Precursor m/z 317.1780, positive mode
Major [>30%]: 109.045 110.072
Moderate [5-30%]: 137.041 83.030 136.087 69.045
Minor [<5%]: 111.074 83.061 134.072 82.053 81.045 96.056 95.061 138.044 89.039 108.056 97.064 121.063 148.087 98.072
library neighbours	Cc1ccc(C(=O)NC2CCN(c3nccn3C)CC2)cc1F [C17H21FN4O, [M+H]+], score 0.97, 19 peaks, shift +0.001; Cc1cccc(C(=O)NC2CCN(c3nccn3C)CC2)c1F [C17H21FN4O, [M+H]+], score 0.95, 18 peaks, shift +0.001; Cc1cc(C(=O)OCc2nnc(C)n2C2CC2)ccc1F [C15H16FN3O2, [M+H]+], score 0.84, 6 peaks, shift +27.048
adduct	[M+H]+
formula	C17H21FN4O
fragments	137.041 C8H6FO+, 136.087 C7H10N3+, 109.045 C7H6F+, 83.061 C4H7N2+, 69.045 C3H5N2+
groups	amide; benzene ring; piperidine; imidazole; aryl fluoride
name	3-fluoro-2-methyl-N-[1-(1-methyl-1H-imidazol-2-yl)piperidin-4-yl]benzamide
smiles	Cc1c(F)cccc1C(=O)NC1CCN(c2nccn2C)CC1
instrument	Bruker timsTOF Pro 2
collision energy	60 eV
ccs	175.0
